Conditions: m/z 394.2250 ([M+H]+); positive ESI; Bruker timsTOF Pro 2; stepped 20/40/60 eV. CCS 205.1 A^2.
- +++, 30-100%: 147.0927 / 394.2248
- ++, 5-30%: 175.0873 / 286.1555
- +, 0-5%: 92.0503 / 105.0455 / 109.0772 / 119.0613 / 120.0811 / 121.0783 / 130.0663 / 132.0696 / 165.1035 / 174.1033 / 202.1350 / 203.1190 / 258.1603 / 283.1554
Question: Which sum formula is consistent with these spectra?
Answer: C22H27N5O2
Question: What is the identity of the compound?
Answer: N-(6-methylpyridin-2-yl)-1-[4-(pyrrolidin-1-yl)pyridine-2-carbonyl]piperidine-3-carboxamide
Question: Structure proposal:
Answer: Cc1cccc(NC(=O)C2CCCN(C(=O)c3cc(N4CCCC4)ccn3)C2)n1
